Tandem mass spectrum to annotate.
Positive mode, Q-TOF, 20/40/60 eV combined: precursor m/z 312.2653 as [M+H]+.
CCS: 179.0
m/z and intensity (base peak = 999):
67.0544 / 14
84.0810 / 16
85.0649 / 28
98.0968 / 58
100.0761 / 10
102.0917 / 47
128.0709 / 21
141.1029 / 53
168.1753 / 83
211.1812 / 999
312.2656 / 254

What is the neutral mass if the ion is [M+H]+? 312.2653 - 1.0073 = 311.2580 Da.
Neutral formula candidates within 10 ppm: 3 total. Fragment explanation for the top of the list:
C17H33N3O2 +2.4 ppm, 100%
C10H30FN9O +7.4 ppm, 4%
C12H31F2N7 -9.2 ppm, 0%
C17H33N3O2 accounts for m/z 168.1753 as C11H22N+, something the runner-up C10H30FN9O cannot do.
The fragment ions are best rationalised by C17H33N3O2 (delta +2.4 ppm, RDBE 3).
How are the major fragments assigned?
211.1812 C12H23N2O+, loss of C5H11NO
168.1753 C11H22N+, loss of C6H12N2O2
141.1029 C7H13N2O+, loss of C10H21NO
102.0917 C5H12NO+, loss of C12H22N2O
98.0968 C6H12N+, loss of C11H22N2O2
Possible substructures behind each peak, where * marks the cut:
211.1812 *C(=O)NCC1CCN(CCC(C)C)CC1
168.1753 *CC1CCN(CCC(C)C)CC1
102.0917 *N1CCCC1CO
Formula C17H33N3O2 - structure C(=O)(NCC1CCN(CCC(C)C)CC1)N1CCCC1CO.
